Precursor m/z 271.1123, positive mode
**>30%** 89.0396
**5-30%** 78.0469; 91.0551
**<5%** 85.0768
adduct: [M+H]+
formula: C12H18N2O3S
fragments: 91.0551 C7H7+; 89.0396 C7H5+; 78.0469 C6H6+
rdbe: 5
smiles: S(=O)(=O)(c1cccc(COC)c1)N1CCC(N)C1
instrument: Bruker timsTOF Pro 2
collision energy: 60 eV
ccs: 166.5
